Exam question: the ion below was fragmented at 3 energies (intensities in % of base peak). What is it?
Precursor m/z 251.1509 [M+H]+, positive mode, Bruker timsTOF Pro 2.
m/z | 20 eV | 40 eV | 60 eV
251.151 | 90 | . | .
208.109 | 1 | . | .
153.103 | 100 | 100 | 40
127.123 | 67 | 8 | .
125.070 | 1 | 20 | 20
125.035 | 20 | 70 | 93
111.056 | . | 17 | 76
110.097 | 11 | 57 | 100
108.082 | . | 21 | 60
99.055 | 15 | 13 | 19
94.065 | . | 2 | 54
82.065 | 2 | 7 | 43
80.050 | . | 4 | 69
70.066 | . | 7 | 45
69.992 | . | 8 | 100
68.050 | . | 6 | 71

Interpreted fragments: 153.103 C8H13N2O+, 127.123 C7H15N2+, 125.070 C6H9N2O+, 125.035 C5H5N2O2+, 111.056 C5H7N2O+, 110.097 C7H12N+, 108.082 C7H10N+, 99.055 C4H7N2O+. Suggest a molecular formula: C12H18N4O2. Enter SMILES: Cc1cc(NC(=O)NC2CCN(C3CC3)C2)no1.
